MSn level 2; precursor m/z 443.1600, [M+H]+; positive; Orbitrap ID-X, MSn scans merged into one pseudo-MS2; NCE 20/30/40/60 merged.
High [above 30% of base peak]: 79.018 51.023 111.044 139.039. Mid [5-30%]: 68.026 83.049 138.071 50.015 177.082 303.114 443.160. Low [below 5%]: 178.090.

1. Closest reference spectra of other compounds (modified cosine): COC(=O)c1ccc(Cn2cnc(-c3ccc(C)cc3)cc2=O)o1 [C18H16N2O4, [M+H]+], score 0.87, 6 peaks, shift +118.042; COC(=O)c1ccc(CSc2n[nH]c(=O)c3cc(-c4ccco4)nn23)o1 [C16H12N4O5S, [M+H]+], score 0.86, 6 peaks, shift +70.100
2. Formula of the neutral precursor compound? C23H23FN2O6
3. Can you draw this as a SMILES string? COC(=O)c1ccc(COc2coc(CN3CCN(c4ccccc4F)CC3)cc2=O)o1
